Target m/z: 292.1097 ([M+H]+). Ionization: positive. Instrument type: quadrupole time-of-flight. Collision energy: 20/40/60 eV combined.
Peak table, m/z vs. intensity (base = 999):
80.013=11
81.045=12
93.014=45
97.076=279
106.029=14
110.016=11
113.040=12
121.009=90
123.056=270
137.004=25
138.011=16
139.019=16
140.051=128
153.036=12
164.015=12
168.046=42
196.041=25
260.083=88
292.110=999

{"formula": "C14H14FN3O3", "smiles": "COC(=O)c1ccc(NC(=O)c2cc(C)nn2C)cc1F"}
